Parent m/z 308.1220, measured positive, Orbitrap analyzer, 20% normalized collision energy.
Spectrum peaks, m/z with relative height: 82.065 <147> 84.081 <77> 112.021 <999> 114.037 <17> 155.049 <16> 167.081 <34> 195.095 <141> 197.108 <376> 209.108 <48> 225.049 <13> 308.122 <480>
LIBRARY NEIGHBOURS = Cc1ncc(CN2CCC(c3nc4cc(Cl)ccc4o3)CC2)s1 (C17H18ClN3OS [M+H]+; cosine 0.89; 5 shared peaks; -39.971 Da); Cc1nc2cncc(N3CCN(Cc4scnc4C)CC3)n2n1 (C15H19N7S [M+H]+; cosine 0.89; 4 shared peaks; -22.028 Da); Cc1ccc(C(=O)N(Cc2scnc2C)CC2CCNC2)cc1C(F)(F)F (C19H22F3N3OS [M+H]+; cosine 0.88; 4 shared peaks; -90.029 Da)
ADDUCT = [M+H]+
CANDIDATE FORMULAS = C12H16F3N3O3 (+1.1 ppm), C18H17N3S (+1.3 ppm), C15H18FN3OS (-2.4 ppm); 20 CHNOPSFCl formulas within 5 ppm
FORMULA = C15H18FN3OS
RDBE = 8
SMILES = c1(C)ncsc1CN1CCC(COc2ccc(F)cn2)C1
